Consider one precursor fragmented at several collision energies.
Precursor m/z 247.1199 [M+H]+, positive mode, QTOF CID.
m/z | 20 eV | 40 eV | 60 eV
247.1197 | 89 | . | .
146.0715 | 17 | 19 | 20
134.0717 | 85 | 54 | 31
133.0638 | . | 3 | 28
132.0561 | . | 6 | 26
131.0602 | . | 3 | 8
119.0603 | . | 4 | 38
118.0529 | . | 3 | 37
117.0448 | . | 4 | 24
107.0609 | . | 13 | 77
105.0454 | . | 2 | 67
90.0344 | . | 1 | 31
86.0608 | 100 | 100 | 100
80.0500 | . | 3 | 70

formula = C12H14N4O2
smiles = O=C(Nc1ccc2[nH]ncc2c1)C1CNCCO1
